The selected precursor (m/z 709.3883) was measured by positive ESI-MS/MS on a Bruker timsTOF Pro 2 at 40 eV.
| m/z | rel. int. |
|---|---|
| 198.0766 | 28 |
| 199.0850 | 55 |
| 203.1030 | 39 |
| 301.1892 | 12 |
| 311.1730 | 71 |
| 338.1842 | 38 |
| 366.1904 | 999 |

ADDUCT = [2M+Na]+
FORMULA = C18H25N5O2
PRECURSOR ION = C36H50N10NaO4+
FRAGMENTS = 366.1904 C18H25N5NaO2+
SMILES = O(C)Cc1ccc(Cn2nnnc2N2CCOCC3(CCC3)C2)cc1
